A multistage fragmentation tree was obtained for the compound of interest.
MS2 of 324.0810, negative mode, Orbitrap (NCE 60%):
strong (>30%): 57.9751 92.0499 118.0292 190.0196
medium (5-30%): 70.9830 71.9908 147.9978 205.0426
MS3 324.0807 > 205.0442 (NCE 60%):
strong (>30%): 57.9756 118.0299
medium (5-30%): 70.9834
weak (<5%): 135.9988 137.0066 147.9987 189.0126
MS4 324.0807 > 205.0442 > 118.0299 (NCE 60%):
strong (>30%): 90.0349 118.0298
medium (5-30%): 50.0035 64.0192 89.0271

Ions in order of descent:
C17H14N3O2S- -(C7H5NO)-> C10H9N2OS- -(C3H5NS)-> C7H4NO-
Give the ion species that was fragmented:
[M-H]-
Proposed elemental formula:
C17H15N3O2S
SMILES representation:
COc1ccc(-c2csc(NC(=O)Nc3ccccc3)n2)cc1
